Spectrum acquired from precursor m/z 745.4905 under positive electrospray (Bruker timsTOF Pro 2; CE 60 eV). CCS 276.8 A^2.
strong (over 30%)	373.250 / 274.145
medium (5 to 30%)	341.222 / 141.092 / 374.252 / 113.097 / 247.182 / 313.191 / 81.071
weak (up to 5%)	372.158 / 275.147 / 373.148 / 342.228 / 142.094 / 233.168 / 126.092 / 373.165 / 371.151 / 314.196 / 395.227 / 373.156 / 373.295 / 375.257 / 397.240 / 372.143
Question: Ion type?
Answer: [2M+H]+
Question: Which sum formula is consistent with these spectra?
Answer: C22H32N2O3
Question: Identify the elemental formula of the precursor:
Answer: C44H65N4O6+
Question: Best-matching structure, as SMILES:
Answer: COCCC1(C(=O)Nc2ccc(C(=O)N3CCCCC3C)cc2C)CCC1
Question: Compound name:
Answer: 1-(2-methoxyethyl)-N-[2-methyl-4-(2-methylpiperidine-1-carbonyl)phenyl]cyclobutane-1-carboxamide
